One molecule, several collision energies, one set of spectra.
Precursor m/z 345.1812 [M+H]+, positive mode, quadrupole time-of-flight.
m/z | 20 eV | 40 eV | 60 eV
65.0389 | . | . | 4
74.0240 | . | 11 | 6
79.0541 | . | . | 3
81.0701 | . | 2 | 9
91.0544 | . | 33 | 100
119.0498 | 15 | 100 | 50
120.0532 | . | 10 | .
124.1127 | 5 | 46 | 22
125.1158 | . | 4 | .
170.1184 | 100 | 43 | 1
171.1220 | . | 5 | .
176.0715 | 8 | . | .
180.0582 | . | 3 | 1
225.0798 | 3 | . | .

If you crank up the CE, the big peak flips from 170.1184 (C9H16NO2+) to 91.0544 (C7H7+).
1. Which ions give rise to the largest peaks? 170.1184 C9H16NO2+, 124.1127 C8H14N+, 119.0498 C8H7O+, 91.0544 C7H7+, 74.0240 C2H4NO2+
2. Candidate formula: C19H24N2O4
3. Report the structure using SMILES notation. Cc1ccccc1C(=O)NCC(=O)N1C(C(=O)O)CC2CCCCC21
